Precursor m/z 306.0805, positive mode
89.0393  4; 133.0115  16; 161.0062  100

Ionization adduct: [M+H]+
Neutral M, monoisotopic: 305.0722
Candidate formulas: C16H11N5S (-1.0 ppm), C15H15NO4S (+3.4 ppm), C16H8FN5O (+6.3 ppm); 51 CHNOPSFCl formulas within 10 ppm
What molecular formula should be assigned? C15H15NO4S
RDB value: 9
functional_groups: carboxylic acid, amide, methoxy, benzene ring, pyrrolidine, thiophene
What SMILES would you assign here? COC1(C(=O)O)CCN(C(=O)c2csc3ccccc23)C1
Which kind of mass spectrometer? Bruker timsTOF Pro 2
Collision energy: 40 eV
